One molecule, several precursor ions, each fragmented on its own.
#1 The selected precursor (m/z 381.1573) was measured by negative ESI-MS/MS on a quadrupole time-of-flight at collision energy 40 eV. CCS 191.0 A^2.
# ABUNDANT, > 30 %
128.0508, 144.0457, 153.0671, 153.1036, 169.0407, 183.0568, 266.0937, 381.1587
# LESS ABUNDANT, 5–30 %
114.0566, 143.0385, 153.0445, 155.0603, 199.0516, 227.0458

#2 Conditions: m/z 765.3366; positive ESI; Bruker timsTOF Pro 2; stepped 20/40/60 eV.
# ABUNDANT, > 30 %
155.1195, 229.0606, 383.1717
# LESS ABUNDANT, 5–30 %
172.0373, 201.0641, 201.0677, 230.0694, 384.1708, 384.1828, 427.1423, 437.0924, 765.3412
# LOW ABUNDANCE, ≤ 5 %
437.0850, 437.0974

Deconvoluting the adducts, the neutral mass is 382.1646 from 381.1573 as [M-H]-, 382.1647 from 765.3366 as [2M+H]+.
- Which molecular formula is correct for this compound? C20H22N4O4
- Peak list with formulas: from the [2M+H]+ precursor, 383.1717 C20H23N4O4+, 229.0606 C12H9N2O3+, 155.1195 C8H15N2O+
- Predicted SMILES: O=C(NCC(=O)N1CCCC1C(=O)NC1CC1)c1cnc2ccccc2c1O
